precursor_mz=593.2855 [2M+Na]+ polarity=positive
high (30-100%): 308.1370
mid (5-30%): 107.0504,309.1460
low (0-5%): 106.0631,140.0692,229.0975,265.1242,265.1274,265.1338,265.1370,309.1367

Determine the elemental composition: C16H19N3O2. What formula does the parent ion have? C32H38N6NaO4+. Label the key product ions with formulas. 308.1370 C16H19N3NaO2+. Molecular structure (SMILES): Cc1cc(C)cc(C(=O)N2CCCC(c3ncon3)C2)c1. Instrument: Bruker timsTOF Pro 2. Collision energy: 60 eV. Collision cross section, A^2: 242.9.
